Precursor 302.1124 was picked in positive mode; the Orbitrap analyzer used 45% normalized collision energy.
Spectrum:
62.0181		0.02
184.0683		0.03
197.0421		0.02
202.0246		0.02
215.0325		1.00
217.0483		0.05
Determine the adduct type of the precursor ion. [M+H]+. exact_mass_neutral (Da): 301.1049. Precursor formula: C16H17FN3S+. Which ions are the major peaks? 217.0483 C13H10FS+; 215.0325 C13H8FS+. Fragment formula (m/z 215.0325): C13H8FS+. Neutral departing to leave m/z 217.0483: C3H7N3. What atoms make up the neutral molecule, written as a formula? C16H16FN3S. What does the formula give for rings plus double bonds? 10. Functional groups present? guanidine; benzene ring; aryl fluoride. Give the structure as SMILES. Fc1ccc(Sc2ccccc2CNC2=NCCN2)cc1.
